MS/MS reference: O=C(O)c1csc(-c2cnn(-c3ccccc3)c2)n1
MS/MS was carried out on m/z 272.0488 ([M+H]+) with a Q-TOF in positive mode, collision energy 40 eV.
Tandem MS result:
strong (>30%): 182.072 169.064
medium (5-30%): 226.043 254.038 155.061 104.050 194.071
weak (<5%): 175.033 128.049 77.039 142.053
